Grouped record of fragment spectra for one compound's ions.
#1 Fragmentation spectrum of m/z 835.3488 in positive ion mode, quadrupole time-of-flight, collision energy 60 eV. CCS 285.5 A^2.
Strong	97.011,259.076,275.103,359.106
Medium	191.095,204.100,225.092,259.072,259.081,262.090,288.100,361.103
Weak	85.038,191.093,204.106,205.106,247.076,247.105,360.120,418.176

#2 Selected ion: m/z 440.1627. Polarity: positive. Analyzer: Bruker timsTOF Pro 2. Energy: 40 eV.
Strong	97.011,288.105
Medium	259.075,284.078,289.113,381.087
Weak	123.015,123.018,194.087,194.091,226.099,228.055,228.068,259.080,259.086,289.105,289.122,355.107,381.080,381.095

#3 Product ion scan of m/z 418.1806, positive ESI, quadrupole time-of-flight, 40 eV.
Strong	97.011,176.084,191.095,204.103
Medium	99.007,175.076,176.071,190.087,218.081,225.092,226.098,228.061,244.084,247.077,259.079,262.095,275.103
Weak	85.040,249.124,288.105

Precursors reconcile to 417.1708 from 835.3488 as [2M+H]+, 417.1735 from 440.1627 as [M+Na]+, 417.1733 from 418.1806 as [M+H]+.
Determine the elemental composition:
C21H27N3O4S
Major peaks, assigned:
from the [M+Na]+ precursor, 381.087 C18H18N2NaO4S+; 288.105 C16H18NO2S+; 259.080 C15H15O2S+; 123.018 C5H3N2O2+; 97.011 C5H5S+
Resolved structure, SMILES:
CCCNC(=O)NC(=O)CN1CCc2cc(OC)c(OC)cc2C1c1cccs1
